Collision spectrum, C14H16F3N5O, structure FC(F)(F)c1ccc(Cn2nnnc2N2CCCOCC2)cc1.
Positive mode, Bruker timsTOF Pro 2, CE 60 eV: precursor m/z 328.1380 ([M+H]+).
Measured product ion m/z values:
159.0420 ... 1.00 [C8H6F3+]; 109.0449 ... 0.97 [C7H6F+]; 119.0294 ... 0.14 [C8H4F+]; 139.0357 ... 0.10 [C8H5F2+]; 151.0360 ... 0.04;
83.0293 ... 0.04; 147.0361 ... 0.03; 99.0231 ... 0.03
Collision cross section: 171.1
